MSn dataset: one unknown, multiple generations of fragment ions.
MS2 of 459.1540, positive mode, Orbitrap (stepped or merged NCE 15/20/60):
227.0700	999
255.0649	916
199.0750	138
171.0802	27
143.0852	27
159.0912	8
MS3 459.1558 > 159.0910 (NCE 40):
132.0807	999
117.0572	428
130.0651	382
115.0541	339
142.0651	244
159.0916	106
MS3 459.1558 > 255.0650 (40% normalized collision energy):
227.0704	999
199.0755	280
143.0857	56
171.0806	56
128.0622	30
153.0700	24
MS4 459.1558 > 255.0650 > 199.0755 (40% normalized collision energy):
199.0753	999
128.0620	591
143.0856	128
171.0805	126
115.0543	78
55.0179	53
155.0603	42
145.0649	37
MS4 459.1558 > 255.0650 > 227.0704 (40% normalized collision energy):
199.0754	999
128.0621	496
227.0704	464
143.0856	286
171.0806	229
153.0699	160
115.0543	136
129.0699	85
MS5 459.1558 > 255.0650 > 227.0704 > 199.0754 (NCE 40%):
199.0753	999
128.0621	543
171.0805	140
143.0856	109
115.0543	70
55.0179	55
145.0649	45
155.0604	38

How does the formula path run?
C26H23N2O6+ -(C16H12O6)-> C10H11N2+
C26H23N2O6+ -(C11H12N2O2)-> C15H11O4+ -(C2O2)-> C13H11O2+
C26H23N2O6+ -(C11H12N2O2)-> C15H11O4+ -(CO)-> C14H11O3+ -(CO)-> C13H11O2+
1. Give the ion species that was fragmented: [M+H]+
2. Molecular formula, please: C26H22N2O6
3. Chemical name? EiM07-29544
4. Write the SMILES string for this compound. C(c1c[nH]c2ccccc12)C(NC(=O)Cc1c(C)c2cc3c(C)coc3cc2oc1=O)C(=O)O
